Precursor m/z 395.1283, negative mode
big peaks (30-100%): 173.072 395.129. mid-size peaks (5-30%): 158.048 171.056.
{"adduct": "[M-H]-", "formula": "C21H21ClN4O2", "rdbe": "13", "smiles": "CC(c1nc2ccccc2c(=O)[nH]1)N1CCN(Cc2ccc(Cl)cc2)C(=O)C1", "instrument": "Bruker timsTOF Pro 2", "collision_energy": "stepped 20/40/60 eV", "ccs": "208.2"}
